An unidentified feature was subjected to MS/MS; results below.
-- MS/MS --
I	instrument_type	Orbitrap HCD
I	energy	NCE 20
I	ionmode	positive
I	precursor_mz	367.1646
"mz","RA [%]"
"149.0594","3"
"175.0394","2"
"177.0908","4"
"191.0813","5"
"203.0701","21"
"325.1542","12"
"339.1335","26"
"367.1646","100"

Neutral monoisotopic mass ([M+H]+): 367.1646 - 1.0073 = 366.1573 Da
Tolerance 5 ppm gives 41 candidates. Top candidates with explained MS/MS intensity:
C11H20F2N8O4 -0.6 ppm, 93%
C19H24F2N2OS -1.1 ppm, 81%
C21H22N2O4 -1.7 ppm, 97%
C12H24FN6O4P -2.0 ppm, 93%
Assigned: C21H22N2O4; ppm error -1.7; rings + double bonds 12.
Major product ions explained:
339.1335 C19H19N2O4+, loss of ethylene (C2H4)
325.1542 C19H21N2O3+, loss of ketene (C2H2O)
203.0701 C12H11O3+, loss of C9H12N2O
191.0813 C10H11N2O2+, loss of C11H12O2
177.0908 C11H13O2+, loss of C10H10N2O2
Proposed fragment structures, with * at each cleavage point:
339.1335 *Oc1ccc2oc(C)c(C(=O)Nc3ccc(N(C)C(C)=O)cc3)c2c1
325.1542 *N(C)c1ccc(NC(=O)c2c(C)oc3ccc(OCC)cc23)cc1
203.0701 *C(=O)c1c(C)oc2ccc(OCC)cc12
191.0813 *C(=O)Nc1ccc(N(C)C(C)=O)cc1
Name: 5-ETHOXY-2-METHYL-N-[4-(N-METHYLACETAMIDO)PHENYL]-1-BENZOFURAN-3-CARBOXAMIDE; Formula: C21H22N2O4; SMILES: CCOc1ccc2oc(C)c(C(=O)Nc3ccc(N(C)C(C)=O)cc3)c2c1
